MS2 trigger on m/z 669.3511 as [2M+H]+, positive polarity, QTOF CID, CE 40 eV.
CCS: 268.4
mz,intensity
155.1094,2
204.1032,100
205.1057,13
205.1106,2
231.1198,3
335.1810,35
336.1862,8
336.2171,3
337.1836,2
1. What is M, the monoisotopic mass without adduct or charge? 334.1715
2. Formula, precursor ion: C36H53N4O4S2+
3. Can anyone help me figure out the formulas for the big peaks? 204.1032 C12H14NO2+
4. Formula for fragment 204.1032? C12H14NO2+
5. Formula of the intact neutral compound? C18H26N2O2S
6. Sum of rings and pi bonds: 7
7. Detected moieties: amide, alcohol, aniline nitrogen, thioether, benzene ring, piperidine
8. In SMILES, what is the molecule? CCCC1SCCN1C(=O)c1ccc(N2CCC(O)CC2)cc1
